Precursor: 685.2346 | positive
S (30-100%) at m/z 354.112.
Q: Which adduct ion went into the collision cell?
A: [2M+Na]+
Q: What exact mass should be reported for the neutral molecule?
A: 331.1220
Q: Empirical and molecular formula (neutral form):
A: C18H18FNO4
Q: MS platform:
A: Bruker timsTOF Pro 2
Q: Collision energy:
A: 20 eV
Q: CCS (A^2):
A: 255.7
